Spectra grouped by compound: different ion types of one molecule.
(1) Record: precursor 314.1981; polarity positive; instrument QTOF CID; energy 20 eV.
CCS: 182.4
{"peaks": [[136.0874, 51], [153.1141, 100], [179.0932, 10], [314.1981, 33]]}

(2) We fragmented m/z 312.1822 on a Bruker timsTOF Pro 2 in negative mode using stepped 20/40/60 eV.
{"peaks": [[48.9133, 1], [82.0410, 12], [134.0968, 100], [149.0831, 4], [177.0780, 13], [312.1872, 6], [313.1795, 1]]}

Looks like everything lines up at 313.1908 from 314.1981 as [M+H]+; 313.1895 from 312.1822 as [M-H]- neutral.
1. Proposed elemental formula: C17H23N5O
2. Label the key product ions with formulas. from the [M+H]+ precursor, 179.0932 C8H11N4O+, 153.1141 C7H13N4+, 136.0874 C7H10N3+
3. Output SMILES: CCCc1ccc(NC(=O)NC2CCCn3nc(C)nc32)cc1
